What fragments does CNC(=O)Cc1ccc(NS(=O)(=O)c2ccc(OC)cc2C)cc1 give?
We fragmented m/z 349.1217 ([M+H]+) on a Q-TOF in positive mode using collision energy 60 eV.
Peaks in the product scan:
77.0387:22[C6H5+] 78.0463:8[C6H6+] 79.0541:15[C6H7+] 89.0400:2[C7H5+] 91.0548:16[C7H7+] 106.0660:100[C7H8N+] 121.0655:13[C8H9O+]
CCS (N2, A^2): 191.9
